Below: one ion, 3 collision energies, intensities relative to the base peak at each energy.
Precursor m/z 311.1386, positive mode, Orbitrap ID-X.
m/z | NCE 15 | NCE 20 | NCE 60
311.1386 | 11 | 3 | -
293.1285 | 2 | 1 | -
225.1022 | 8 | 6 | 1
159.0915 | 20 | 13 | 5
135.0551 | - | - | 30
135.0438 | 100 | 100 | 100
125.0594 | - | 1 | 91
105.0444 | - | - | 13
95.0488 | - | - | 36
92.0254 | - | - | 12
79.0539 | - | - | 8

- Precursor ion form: [M+H]+
- What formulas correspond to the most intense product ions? 159.0915 C10H11N2+; 135.0551 C7H7N2O+; 135.0438 C8H7O2+; 105.0444 C6H5N2+; 95.0488 C6H7O+; 92.0254 C6H4O+
- Formula: C18H18N2O3
- Top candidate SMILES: COc1cccc(C(=O)N2CC(C)C(=O)Nc3ccccc32)c1
